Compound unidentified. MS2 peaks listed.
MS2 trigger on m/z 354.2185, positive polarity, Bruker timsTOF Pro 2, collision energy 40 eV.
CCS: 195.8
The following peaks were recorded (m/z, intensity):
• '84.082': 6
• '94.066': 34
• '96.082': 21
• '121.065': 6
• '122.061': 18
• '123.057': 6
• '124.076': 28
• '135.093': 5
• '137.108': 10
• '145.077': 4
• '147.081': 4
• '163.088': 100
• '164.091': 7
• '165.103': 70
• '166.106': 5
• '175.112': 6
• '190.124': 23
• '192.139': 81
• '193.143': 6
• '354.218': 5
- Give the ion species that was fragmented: [M+H]+
- Empirical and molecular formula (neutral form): C21H27N3O2
- Report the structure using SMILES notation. COc1cccc(C2CCN(C(=O)c3cnc(C)nc3C(C)C)CC2)c1
